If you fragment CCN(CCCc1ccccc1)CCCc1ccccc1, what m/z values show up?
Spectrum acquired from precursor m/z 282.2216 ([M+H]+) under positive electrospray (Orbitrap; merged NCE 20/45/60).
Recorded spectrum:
ms2 <- data.frame(mz = c(91.0541, 119.0856, 164.1436, 282.2219),
  intensity = c(100, 3, 8, 56))
